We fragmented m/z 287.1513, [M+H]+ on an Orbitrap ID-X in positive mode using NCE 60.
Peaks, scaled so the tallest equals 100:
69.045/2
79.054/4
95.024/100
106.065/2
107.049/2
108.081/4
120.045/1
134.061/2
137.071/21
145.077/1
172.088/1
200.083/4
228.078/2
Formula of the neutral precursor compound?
C15H18N4O2
Annotation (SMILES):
c1(C(=O)Nc2cc(C(N)=O)ccc2C)cnn(C(C)C)c1
